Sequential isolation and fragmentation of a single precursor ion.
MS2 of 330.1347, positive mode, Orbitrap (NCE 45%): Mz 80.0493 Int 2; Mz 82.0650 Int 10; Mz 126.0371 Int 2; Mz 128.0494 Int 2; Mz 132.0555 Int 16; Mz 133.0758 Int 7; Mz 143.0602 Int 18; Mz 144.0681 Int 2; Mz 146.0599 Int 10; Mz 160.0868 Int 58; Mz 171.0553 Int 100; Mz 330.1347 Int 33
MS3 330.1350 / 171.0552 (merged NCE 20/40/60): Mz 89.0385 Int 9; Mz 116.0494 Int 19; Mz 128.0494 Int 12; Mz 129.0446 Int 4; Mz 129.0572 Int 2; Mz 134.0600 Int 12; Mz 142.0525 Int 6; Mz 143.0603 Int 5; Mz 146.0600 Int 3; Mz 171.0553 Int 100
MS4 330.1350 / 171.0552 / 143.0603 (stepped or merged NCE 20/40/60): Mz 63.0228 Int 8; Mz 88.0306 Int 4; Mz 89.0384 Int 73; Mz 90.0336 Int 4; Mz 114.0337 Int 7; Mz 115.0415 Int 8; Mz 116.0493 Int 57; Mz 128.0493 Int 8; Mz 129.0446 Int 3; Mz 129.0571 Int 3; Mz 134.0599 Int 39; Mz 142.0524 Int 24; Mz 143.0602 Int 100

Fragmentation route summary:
C19H16N5O+, minus C9H9N3 gives C10H7N2O+, minus CO gives C9H7N2+
The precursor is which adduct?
[M+H]+
What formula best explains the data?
C19H15N5O
Proposed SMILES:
O=C(Nc1cccc2ncccc12)c1ccc2nc(C3CC3)cn2n1
Known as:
2-cyclopropyl-N-(quinolin-5-yl)imidazo[1,2-b]pyridazine-6-carboxamide
